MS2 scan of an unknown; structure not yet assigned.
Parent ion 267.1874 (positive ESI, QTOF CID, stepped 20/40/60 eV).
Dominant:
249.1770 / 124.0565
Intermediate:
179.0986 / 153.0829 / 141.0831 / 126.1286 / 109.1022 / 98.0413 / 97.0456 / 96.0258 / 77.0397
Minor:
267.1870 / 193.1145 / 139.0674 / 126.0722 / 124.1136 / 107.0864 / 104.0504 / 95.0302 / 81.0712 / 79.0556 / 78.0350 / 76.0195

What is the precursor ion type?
[M+H]+
Formula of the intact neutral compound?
C15H23FN2O
Functional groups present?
alcohol; secondary amine; pyridine; aryl fluoride
SMILES:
CC(NCC1(C(O)C(C)C)CC1)c1cncc(F)c1
